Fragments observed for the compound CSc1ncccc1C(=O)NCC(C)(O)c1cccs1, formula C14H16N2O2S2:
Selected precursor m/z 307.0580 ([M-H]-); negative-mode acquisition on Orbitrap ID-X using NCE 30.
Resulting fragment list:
# major [over 30%]
133.0400 [C7H5N2O-] 175.0503 [C9H7N2O2-] 223.0536 [C10H11N2O2S-]
# moderate [5 to 30%]
46.9955 [CH3S-] 82.9955 [C4H3S-] 98.0241 [C4H4NO2-] 124.0220 [C6H6NS-]
# minor [up to 5%]
150.0011 [C7H4NOS-]
